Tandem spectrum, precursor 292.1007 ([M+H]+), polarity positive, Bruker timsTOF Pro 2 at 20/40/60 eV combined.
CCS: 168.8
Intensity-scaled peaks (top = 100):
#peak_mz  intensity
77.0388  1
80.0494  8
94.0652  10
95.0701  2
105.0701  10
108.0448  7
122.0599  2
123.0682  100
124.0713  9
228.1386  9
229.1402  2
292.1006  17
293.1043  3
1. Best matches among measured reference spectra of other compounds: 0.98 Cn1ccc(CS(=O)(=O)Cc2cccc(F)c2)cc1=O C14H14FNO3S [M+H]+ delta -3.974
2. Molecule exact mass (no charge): 291.0929
3. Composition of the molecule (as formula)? C15H17NO3S
4. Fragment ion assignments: 123.0682 C7H9NO+, 108.0448 C6H6NO+, 105.0701 C8H9+, 94.0652 C6H8N+, 80.0494 C5H6N+
5. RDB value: 8
6. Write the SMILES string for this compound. c1ccc(C)cc1CS(=O)(=O)Cc1ccn(C)c(=O)c1
